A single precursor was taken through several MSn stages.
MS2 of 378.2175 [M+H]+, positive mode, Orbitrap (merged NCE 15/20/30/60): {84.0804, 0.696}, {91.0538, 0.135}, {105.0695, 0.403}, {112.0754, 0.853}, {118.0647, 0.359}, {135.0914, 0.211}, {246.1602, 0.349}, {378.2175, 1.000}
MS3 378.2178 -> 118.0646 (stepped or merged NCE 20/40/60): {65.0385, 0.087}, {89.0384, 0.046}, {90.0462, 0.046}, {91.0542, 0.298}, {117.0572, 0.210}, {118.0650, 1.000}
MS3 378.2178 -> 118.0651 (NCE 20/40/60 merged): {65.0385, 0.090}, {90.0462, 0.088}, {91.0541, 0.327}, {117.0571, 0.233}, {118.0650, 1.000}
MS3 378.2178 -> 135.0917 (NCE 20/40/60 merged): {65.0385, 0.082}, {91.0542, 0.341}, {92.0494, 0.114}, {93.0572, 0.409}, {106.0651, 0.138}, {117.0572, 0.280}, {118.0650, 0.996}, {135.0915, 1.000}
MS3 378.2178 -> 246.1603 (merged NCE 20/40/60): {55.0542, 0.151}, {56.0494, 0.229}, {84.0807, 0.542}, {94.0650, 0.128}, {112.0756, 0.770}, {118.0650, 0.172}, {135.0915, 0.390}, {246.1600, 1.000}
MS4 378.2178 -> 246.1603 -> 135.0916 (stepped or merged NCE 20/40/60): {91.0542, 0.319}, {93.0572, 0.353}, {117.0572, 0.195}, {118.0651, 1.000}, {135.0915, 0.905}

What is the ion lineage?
C23H28N3O2+ -(C15H20N2O2)-> C8H8N+
C23H28N3O2+ -(C15H20N2O2)-> C8H8N+
C23H28N3O2+ -(C15H17NO2)-> C8H11N2+
C23H28N3O2+ -(C9H8O)-> C14H20N3O+ -(C6H9NO)-> C8H11N2+
{"formula": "C23H27N3O2", "smiles": "O=C(NC1CC1c1cccnc1)C1CCN(C(=O)CCc2ccccc2)CC1"}
